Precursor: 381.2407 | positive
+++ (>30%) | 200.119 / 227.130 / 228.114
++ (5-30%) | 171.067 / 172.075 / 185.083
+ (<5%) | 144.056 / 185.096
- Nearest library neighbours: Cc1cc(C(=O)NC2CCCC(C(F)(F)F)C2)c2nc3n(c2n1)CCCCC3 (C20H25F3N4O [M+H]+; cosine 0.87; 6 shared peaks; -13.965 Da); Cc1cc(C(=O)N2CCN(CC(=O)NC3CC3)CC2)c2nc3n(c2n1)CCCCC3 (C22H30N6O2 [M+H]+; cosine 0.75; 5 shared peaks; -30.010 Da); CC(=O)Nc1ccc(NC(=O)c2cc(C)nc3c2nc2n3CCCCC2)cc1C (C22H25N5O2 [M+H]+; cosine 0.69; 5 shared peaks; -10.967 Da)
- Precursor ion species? [M+H]+
- Which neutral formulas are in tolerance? C20H32F4O2 (-1.1 ppm), C21H28N6O (+2.5 ppm), C17H34ClFN4O2 (-5.3 ppm), C15H33FN6O2S (-9.3 ppm); 38 CHNOPSFCl formulas within 10 ppm
- Based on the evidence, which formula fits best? C21H28N6O
- Give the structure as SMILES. n1c(C)cc(C(=O)NCC(C)Cn2ccnc2C)c2nc3n(c12)CCCCC3
- Which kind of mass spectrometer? Bruker timsTOF Pro 2
- CE: 60 eV
- CCS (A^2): 199.2
